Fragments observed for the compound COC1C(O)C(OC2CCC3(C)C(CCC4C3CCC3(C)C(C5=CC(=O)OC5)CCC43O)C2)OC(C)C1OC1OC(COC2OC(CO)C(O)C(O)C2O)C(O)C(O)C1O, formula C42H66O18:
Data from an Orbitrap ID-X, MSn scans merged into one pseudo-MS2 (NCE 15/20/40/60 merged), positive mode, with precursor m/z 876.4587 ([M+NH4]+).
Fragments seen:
| m/z | rel. int. |
|---|---|
| 375.254 | 999 |
| 323.134 | 808 |
| 339.232 | 763 |
| 85.028 | 616 |
| 129.054 | 402 |
| 273.097 | 186 |
| 145.049 | 184 |
| 83.049 | 176 |
| 357.243 | 171 |
| 111.044 | 162 |
| 325.113 | 150 |
| 99.044 | 112 |
| 85.065 | 105 |
| 77.059 | 104 |
| 117.054 | 87 |
| 105.070 | 83 |
| 163.060 | 82 |
| 93.070 | 81 |
| 127.039 | 79 |
| 131.086 | 78 |
